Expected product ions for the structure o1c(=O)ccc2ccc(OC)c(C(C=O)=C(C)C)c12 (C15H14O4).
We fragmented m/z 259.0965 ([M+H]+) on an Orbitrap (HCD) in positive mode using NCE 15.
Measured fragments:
mass=189.055 | height=100
mass=203.034 | height=2
mass=203.071 | height=6 | annotation=C12H11O3+
mass=231.102 | height=68 | annotation=C14H15O3+
mass=259.097 | height=37 | annotation=C15H15O4+
